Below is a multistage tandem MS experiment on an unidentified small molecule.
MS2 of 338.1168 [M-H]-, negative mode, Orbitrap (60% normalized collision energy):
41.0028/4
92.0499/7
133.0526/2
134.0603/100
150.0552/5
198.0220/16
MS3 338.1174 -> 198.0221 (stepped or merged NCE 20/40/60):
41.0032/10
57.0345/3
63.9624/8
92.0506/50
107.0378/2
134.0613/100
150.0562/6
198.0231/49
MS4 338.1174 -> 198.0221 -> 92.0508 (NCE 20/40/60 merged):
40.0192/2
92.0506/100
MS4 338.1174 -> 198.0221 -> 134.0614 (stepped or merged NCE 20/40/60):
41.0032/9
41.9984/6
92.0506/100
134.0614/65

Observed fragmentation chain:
C15H20N3O4S- -(C7H12N2O)-> C8H8NO3S- -(C2H2O3S)-> C6H6N-
C15H20N3O4S- -(C7H12N2O)-> C8H8NO3S- -(O2S)-> C8H8NO-
formula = C15H21N3O4S
smiles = CC(=O)Nc1ccc(S(=O)(=O)NNC(=O)C2CCCCC2)cc1
